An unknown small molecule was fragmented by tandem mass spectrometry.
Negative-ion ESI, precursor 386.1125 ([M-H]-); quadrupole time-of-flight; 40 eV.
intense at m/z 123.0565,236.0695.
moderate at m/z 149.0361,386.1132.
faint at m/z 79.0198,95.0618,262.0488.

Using [M-H]-, the arithmetic 386.1125 + 1.0073 gives 387.1198 Da for M.
Formula: C20H16F3N3O2, +0.8 ppm, RDBE 13 (one of 131 candidates at 10 ppm).
With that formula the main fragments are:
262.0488 C14H7F3NO-, loss of C6H8N2O
236.0695 C13H9F3N-, loss of C7H6N2O2
149.0361 C7H5N2O2-, loss of C13H10F3N
123.0565 C6H7N2O-, loss of C14H8F3NO
95.0618 C5H7N2-, loss of C15H8F3NO2
Structure: Cc1n[nH]c(=O)c(C(=O)Nc2ccc(-c3ccccc3)c(C(F)(F)F)c2)c1C (C20H16F3N3O2).
